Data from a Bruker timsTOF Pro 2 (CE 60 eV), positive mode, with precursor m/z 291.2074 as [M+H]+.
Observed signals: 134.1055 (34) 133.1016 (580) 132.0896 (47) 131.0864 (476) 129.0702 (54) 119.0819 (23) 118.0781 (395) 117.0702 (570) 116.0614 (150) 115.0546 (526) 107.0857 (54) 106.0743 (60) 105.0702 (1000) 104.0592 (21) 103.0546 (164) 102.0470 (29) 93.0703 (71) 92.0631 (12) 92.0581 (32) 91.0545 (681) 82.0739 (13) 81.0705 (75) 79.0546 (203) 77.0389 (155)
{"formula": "C17H26N2O2", "smiles": "Cc1cc(C)cc(C(C)NC(=O)NC2CCC(O)CC2)c1"}
